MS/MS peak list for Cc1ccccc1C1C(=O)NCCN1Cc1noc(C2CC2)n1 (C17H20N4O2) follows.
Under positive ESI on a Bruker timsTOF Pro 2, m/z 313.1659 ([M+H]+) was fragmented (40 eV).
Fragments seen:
strong (>30%): 175.1239 [C11H15N2+] 105.0709 [C8H9+] 132.0817 [C9H10N+] 146.0972 [C10H12N+]
medium (5-30%): 103.0550 [C8H7+] 160.0768 [C10H10NO+] 119.0863 242.1294 [C14H16N3O+] 120.0819 [C8H10N+] 117.0581 [C8H7N+] 72.0448 [C3H6NO+]
